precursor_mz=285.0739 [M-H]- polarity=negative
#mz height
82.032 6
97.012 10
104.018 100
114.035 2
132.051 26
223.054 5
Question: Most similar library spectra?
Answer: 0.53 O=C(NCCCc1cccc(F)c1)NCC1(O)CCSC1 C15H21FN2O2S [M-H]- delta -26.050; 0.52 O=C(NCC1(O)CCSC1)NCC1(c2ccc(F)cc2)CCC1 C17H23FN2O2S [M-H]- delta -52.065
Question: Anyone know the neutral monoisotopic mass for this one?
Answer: 286.0810
Question: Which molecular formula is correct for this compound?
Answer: C12H18N2O2S2
Question: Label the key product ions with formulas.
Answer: 223.054 C10H11N2O2S-, 132.051 C5H10NOS-, 104.018 C3H6NOS-, 97.012 C5H5S-
Question: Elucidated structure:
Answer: Cc1ccsc1CNC(=O)NCC1(O)CCSC1
Question: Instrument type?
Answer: Bruker timsTOF Pro 2
Question: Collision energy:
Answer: 40 eV
Question: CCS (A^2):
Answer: 168.1
